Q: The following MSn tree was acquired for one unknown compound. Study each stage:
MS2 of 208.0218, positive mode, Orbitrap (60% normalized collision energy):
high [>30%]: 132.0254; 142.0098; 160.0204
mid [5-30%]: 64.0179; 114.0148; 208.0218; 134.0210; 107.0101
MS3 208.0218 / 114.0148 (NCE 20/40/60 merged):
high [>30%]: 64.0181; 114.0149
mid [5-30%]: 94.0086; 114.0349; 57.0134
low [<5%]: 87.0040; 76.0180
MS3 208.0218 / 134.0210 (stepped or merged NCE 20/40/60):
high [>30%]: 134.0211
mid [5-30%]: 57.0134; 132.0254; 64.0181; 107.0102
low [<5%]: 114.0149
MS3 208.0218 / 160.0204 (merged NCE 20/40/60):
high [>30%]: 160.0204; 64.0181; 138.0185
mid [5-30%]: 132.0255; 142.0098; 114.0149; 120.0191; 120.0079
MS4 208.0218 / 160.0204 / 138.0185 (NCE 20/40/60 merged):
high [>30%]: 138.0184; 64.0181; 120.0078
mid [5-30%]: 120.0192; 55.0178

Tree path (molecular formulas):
C7H5F3NO3+, minus C2H3FO3 gives C5H2F2N+
C7H5F3NO3+, minus C2H2O3 gives C5H3F3N+
C7H5F3NO3+, minus CHFO gives C6H4F2NO2+
Q: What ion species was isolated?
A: [M+H]+
Q: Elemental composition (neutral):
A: C7H4F3NO3
Q: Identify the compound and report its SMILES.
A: O=C(O)c1ccc(C(F)(F)F)[nH]c1=O
